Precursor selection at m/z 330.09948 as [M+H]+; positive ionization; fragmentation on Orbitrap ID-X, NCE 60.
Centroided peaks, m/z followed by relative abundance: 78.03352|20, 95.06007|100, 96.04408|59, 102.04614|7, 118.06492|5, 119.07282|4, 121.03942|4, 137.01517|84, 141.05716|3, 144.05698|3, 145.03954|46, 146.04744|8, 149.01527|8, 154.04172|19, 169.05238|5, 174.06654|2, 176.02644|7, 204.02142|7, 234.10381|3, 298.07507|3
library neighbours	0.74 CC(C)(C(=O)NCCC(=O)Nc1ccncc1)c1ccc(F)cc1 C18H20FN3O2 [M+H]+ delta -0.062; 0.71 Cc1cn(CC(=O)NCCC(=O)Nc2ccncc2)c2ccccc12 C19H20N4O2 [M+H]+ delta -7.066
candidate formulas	C17H16ClN3O2 (-2.7 ppm), C14H16FNO7 (+3.4 ppm), C9H18Cl2FN7O (-3.6 ppm); 32 CHNOPSFCl formulas within 5 ppm
formula	C17H16ClN3O2
precursor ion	C17H17ClN3O2+
groups	methoxy, benzene ring, pyridine, pyrimidine, aryl chloride
smiles	COC(CNc1cc(=O)n2ccccc2n1)c1ccccc1Cl
